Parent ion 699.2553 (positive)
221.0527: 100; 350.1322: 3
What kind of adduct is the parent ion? [2M+H]+
Neutral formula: C17H17F2N3O3
Instrument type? Bruker timsTOF Pro 2
CE: 60 eV
Collision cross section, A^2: 239.2
